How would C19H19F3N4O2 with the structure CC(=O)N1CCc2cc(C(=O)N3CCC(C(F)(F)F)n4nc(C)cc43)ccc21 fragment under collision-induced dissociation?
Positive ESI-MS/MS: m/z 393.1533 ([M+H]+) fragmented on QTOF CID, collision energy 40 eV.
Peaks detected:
118.066 58
146.060 999
188.071 950
Collision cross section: 193.1
